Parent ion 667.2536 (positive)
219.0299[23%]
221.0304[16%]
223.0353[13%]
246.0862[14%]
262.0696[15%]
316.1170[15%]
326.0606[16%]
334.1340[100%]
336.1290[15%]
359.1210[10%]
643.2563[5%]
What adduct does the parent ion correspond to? [2M+H]+
From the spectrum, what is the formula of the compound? C17H20ClN3O2
Instrument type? Bruker timsTOF Pro 2
Which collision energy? 20/40/60 eV combined
CCS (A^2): 232.6
